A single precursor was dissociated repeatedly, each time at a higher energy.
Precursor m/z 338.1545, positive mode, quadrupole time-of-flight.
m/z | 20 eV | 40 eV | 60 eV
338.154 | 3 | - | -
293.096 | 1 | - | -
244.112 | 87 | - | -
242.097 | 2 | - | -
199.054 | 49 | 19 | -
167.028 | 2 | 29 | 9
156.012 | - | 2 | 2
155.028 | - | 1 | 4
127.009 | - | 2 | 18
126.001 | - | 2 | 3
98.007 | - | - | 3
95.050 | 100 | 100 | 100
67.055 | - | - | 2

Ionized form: [M+H]+
Molecular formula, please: C16H23N3O3S
Q: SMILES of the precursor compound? COCc1nc(C(=O)N(CCN(C)C)Cc2ccc(C)o2)cs1
